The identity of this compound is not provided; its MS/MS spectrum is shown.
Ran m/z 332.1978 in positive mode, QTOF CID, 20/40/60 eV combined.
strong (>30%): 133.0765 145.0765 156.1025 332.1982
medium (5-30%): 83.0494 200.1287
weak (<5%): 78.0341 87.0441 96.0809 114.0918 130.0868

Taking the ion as [M+H]+, the neutral mass is 332.1978 - 1.0073 = 331.1905 Da.
Accurate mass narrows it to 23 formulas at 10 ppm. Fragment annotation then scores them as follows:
C11H25N9OS +0.7 ppm, 50%
C18H25N3O3 +2.8 ppm, 100%
C16H22FN7 -4.7 ppm, 62%
C12H26N7O2P +5.9 ppm, 74%
C11H22FN9O2 +7.5 ppm, 74%
Fragments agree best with C18H25N3O3, which has 8 rings plus double bonds and a +2.8 ppm error.
Reading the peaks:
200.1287 C10H18NO3+, loss of C8H8N2
156.1025 C8H14NO2+, loss of C10H12N2O
145.0765 C9H9N2+, loss of C9H17NO3
133.0765 C8H9N2+, loss of C10H17NO3
87.0441 C4H7O2+, loss of C14H19N3O
83.0494 C5H7O+, loss of C13H19N3O2
78.0341 C5H4N+, loss of C13H22N2O3
Rough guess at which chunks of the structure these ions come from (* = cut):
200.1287 *CN(CCC(=O)OC)C1CCOCC1
156.1025 *C(=O)CCN(*)C1CCOCC1
145.0765 *Cc1c(C)nc2ccccn12
133.0765 *c1c(C)nc2ccccn12
Answer: C18H25N3O3, O=C(CCN(Cc1c(C)nc2ccccn12)C1CCOCC1)OC
